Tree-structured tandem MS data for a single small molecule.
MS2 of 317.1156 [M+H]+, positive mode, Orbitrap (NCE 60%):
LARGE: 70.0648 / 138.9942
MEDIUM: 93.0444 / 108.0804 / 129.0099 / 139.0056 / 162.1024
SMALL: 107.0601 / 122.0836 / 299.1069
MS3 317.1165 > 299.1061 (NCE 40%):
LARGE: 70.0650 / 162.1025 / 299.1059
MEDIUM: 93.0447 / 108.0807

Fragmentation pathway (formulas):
C16H18ClN4O+ -(H2O)-> C16H16ClN4+
formula	C16H17ClN4O
smiles	O=C(NCc1nccc(N2CCCC2)n1)c1cccc(Cl)c1
